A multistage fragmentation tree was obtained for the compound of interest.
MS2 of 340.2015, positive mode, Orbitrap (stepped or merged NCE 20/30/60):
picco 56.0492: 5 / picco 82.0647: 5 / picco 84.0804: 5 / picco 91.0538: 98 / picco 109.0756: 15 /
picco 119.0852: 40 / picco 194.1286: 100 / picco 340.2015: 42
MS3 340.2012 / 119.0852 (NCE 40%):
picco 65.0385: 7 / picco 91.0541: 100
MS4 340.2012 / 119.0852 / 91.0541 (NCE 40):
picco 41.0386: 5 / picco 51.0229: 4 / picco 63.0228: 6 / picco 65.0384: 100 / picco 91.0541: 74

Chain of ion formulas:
C20H26N3O2+, minus C11H15N3O2 gives C9H11+, minus C2H4 gives C7H7+
Adduct	[M+H]+
Formula	C20H25N3O2
Smiles	CCC(C(=O)N1CCC(c2nnc(C3CC3)o2)CC1)c1ccccc1
